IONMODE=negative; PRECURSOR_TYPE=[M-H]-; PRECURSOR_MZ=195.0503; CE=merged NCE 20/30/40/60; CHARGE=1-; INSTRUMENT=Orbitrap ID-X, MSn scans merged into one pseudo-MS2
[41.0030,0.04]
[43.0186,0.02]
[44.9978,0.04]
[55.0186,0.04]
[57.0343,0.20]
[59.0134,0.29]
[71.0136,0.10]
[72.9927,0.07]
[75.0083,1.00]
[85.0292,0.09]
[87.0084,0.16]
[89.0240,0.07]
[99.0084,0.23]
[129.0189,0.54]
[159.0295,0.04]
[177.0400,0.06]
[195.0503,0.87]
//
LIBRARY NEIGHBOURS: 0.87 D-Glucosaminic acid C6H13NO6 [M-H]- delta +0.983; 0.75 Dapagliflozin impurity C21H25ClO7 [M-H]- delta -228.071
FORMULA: C6H12O7
FRAGMENTS: 129.0189 C5H5O4-, 75.0083 C2H3O3-, 59.0134 C2H3O2-
CLASS: Organooxygen compounds / Carbohydrates and carbohydrate conjugates
NP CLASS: Carbohydrates > Saccharides > Monosaccharides
SMILES: O=C(O)C(O)C(O)C(O)C(O)CO
NAME: gluconic acid
REPORTED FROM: Escherichia coli, Arabidopsis thaliana, Vicia faba, Penicillium expansum, among others
